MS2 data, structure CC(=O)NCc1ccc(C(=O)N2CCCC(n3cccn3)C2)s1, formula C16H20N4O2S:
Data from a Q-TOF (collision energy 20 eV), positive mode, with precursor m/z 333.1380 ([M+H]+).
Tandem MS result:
Peak m/z  RA  annotation
112.022  2  C5H6NS+
178.099  28  C9H12N3O+
182.028  100  C8H8NO2S+
194.064  3  C10H12NOS+
206.065  4  C11H12NOS+
262.102  13  C13H16N3OS+
265.101  34  C13H17N2O2S+
274.102  36  C14H16N3OS+
333.138  87  C16H21N4O2S+
